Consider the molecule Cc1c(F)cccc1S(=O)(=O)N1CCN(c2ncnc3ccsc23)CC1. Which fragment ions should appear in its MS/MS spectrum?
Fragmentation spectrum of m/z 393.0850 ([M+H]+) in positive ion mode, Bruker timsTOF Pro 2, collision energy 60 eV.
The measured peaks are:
LARGE (over 30%) | 136.0098, 164.0286, 165.0361, 166.0437 [C7H8N3S+], 178.0443
MEDIUM (5 to 30%) | 150.0252, 151.0322, 152.0291, 159.0674, 176.0288, 187.0984, 192.0598, 219.0707
SMALL (up to 5%) | 108.9990, 135.0024, 177.0411
Ion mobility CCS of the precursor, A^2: 185.6
